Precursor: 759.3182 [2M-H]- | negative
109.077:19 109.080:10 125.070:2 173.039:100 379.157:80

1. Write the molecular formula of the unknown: C16H24N6O3S
2. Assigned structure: CCn1nccc1N1CCCC(NS(=O)(=O)c2c[nH]c(C(C)C)n2)C1=O
3. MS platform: Bruker timsTOF Pro 2
4. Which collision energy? stepped 20/40/60 eV
5. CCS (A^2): 259.0
